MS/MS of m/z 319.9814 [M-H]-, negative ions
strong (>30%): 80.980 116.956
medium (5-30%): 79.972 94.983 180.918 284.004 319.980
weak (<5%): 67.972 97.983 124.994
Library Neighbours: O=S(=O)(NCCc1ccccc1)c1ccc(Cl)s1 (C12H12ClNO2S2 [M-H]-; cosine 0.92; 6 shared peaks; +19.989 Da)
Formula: C11H12ClNO4S2
Fragments: 284.004 C11H10NO4S2-, 116.956 C4H2ClS-, 80.980 C4HS-
Smiles: COC(CNS(=O)(=O)c1ccc(Cl)s1)c1ccco1
Instrument: Orbitrap ID-X, MSn scans merged into one pseudo-MS2
Collision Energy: NCE 20/30/40/60 merged
